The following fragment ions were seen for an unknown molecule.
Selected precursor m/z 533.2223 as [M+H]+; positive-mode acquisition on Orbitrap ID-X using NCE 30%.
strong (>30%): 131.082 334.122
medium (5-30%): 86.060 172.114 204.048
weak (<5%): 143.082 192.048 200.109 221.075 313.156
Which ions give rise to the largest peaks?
204.048 C11H10NOS+; 172.114 C9H15FNO+; 143.082 C6H11N2O2+; 131.082 C5H11N2O2+; 86.060 C4H8NO+
Label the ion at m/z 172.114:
C9H15FNO+
Determine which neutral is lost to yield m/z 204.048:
C15H24FN3O4
Molecular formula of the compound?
C26H33FN4O5S
Compute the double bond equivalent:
12
Functional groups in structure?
amide, phenol, alcohol, benzene ring, pyrrolidine, thiazole
Elucidated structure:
c1(O)cc(-c2scnc2C)ccc1CNC(=O)C1CC(O)CN1C(=O)C(NC(=O)C1(F)CC1)C(C)(C)C
